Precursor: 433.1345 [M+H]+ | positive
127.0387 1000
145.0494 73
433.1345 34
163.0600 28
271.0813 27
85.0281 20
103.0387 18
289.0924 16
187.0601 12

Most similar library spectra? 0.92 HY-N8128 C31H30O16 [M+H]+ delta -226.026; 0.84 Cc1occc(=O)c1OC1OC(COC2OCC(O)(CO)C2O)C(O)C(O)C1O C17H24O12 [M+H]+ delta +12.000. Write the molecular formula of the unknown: C18H24O12. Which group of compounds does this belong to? Lipids and lipid-like molecules / Saccharolipids. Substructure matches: carboxylic acid, ester, alcohol, glycoside. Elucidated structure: Cc1occc(=O)c1OC1OC(COC(=O)CC(C)(O)CC(=O)O)C(O)C(O)C1O. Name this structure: Licoagroside B. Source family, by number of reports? Fabaceae. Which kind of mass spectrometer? Orbitrap ID-X. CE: NCE 15%.
